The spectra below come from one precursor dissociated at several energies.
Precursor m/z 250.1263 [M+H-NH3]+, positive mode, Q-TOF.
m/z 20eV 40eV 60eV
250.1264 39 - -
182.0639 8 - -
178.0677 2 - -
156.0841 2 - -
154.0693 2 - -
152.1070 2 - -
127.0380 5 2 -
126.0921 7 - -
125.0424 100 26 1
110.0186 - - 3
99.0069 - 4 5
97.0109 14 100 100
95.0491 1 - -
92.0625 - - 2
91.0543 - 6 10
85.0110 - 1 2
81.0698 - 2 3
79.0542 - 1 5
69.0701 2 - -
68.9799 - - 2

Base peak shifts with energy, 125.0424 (C7H9S+) first, then 97.0109 (C5H5S+) at the top of the ramp.
Top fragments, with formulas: 125.0424 C7H9S+; 97.0109 C5H5S+. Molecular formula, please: C14H22N2OS. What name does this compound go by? 2-(1-aminocyclobutyl)-N-methyl-N-[1-(thiophen-2-yl)propan-2-yl]acetamide. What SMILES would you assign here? CC(Cc1cccs1)N(C)C(=O)CC1(N)CCC1.
